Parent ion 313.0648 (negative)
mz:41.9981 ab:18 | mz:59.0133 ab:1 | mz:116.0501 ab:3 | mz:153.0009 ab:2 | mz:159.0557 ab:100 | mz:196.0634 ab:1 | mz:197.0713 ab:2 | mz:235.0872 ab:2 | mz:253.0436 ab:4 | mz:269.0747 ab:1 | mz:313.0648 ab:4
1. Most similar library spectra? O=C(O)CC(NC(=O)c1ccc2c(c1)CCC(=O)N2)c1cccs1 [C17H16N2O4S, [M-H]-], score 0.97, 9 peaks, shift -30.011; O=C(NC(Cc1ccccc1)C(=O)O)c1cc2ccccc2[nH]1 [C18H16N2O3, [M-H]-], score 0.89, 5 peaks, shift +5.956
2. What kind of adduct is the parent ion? [M-H]-
3. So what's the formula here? C16H14N2O3S
4. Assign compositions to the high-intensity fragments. 253.0436 C14H9N2OS-; 159.0557 C9H7N2O-; 41.9981 CNO-
5. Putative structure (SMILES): O=C(O)CC(NC(=O)c1ccc2cc[nH]c2c1)c1cccs1
6. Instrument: Orbitrap ID-X
7. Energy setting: 30% (normalized)
